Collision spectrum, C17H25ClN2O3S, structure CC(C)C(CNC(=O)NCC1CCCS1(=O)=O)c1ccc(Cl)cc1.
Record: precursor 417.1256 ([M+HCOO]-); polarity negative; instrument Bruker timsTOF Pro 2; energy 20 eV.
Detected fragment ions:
371.120 | 999 (C17H24ClN2O3S-); 417.126 | 744; 239.095 | 519 (C12H16ClN2O-); 191.049 | 170 (C6H11N2O3S-); 131.017 | 61 (C5H7O2S-); 148.045 | 39 (C5H10NO2S-)
CCS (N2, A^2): 197.6
